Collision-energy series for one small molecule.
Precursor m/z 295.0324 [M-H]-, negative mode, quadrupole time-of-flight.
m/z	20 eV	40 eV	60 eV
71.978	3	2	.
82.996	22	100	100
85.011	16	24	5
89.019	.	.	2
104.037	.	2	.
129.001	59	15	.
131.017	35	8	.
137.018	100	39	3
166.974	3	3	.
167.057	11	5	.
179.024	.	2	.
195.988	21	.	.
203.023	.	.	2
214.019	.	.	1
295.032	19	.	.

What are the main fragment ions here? 131.017 C5H7O2S-, 129.001 C5H5O2S-, 85.011 C4H5S-, 82.996 C4H3S-
Proposed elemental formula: C11H12N4O2S2
What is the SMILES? CC1CC(Sc2nnnn2Cc2cccs2)C(=O)O1
